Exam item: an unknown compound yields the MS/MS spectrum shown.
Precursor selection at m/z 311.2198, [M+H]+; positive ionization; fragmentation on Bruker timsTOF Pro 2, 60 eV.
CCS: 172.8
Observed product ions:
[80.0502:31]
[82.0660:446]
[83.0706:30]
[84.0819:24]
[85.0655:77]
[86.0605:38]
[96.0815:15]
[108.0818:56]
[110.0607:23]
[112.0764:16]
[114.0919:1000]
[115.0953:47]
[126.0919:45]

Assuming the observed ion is [M+H]+, M is 311.2198 - 1.0073 = 310.2125 Da.
Within 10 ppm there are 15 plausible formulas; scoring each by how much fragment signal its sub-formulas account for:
C11H27FN6O3 -1.1 ppm, 68%
C14H26N6O2 +2.6 ppm, 96%
C12H31N4O3P -2.8 ppm, 62%
C9H24F2N10 -9.1 ppm, 85%
Result: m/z 85.0655 explained (C5H9O+, C14H26N6O2); not explained (C9H24F2N10).
Final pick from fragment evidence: C14H26N6O2, at +2.6 ppm, RDBE 5.
Observed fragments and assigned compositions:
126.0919 C7H12NO+, loss of C7H15N5O
114.0919 C6H12NO+, loss of C8H15N5O
108.0818 C7H10N+, loss of C7H17N5O2
85.0655 C5H9O+, loss of C9H18N6O
82.0660 C5H8N+, loss of C9H19N5O2
Suggested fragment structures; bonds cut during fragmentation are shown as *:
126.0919 *CN1CCCC1(*)COC
114.0919 *N1CCCC1(*)COC
So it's N(C)C(=O)C1(COC)CCCN1Cc1nnnn1C(C)(C)C, which fits C14H26N6O2.
